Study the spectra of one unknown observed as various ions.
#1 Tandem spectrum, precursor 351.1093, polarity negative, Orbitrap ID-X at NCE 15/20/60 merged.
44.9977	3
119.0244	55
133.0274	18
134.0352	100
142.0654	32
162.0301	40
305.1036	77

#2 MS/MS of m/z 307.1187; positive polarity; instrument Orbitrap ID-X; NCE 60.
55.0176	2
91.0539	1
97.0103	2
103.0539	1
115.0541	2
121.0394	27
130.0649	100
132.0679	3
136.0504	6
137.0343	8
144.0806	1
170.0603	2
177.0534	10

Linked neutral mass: 306.1111 from 351.1093 as [M+HCOO]-; 306.1114 from 307.1187 as [M+H]+
MolecularFormula: C17H14N4O2. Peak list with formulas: from the [M+HCOO]- precursor, 305.1036 C17H13N4O2-, 162.0301 C7H4N3O2-, 142.0654 C10H8N-, 134.0352 C6H4N3O-, 133.0274 C6H3N3O-. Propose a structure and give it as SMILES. n1c(-c2ccc(=O)[nH]c2)noc1CCc1c[nH]c2ccccc12. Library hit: 5-{5-[2-(1H-INDOL-3-YL)ETHYL]-1,2,4-OXADIAZOL-3-YL}-1,2-DIHYDROPYRIDIN-2-ONE.
